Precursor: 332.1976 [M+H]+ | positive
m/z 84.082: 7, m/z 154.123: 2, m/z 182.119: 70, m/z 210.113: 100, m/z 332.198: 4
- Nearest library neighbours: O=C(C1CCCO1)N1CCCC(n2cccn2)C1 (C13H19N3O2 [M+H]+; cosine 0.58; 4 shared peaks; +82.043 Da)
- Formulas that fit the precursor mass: C18H25N3O3 (+2.2 ppm), C13H26ClN7O (+4.8 ppm), C16H22FN7 (-5.3 ppm), C16H24F3N3O (+9.6 ppm); 24 CHNOPSFCl formulas within 10 ppm
- Formula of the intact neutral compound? C18H25N3O3
- Key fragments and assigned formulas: 210.113 C11H16NO3+, 182.119 C10H16NO2+, 84.082 C5H10N+
- Are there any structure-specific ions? 84.082 = tetrahydropyridinium (piperidine type)
- SMILES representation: CN(Cc1ccncc1)C(=O)C1CCCCN1C(=O)C1CCCO1
- So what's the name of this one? N-methyl-1-(oxolane-2-carbonyl)-N-[(pyridin-4-yl)methyl]piperidine-2-carboxamide
- Instrument: Bruker timsTOF Pro 2
- CE: 20 eV
- CCS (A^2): 181.7
